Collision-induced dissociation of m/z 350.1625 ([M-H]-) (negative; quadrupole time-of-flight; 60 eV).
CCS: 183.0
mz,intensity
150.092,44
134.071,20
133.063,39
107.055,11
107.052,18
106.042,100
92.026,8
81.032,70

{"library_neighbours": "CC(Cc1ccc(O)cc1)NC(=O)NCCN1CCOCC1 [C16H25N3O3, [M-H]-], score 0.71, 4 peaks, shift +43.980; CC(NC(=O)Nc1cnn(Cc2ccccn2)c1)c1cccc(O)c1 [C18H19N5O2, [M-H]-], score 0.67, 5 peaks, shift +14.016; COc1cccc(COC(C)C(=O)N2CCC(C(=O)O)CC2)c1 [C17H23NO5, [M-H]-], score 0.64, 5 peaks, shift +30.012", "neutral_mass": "351.1695", "formula": "C19H21N5O2", "smiles": "CC(Cc1cccc(O)c1)NC(=O)Nc1ccn(Cc2ccccn2)n1"}
